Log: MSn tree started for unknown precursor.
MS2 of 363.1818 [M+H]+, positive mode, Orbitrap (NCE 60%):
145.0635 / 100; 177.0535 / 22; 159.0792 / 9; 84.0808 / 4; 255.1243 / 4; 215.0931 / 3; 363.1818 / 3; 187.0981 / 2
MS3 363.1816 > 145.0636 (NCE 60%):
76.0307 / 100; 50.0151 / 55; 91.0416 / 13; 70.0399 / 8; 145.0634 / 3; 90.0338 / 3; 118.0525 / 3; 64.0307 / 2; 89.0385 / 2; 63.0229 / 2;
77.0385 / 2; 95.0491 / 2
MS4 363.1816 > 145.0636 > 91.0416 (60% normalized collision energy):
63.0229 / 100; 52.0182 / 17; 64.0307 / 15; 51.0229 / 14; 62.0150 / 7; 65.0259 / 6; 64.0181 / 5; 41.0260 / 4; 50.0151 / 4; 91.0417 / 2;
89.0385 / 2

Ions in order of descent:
C21H23N4O2+ -(C13H16NO2)-> C8H7N3+ -(C2H2N2)-> C6H5N+
Determine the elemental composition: C21H22N4O2
Please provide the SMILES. n1cn(-c2ccc(C(=O)N3CCC(C(O)c4ccccc4)CC3)cc2)cn1
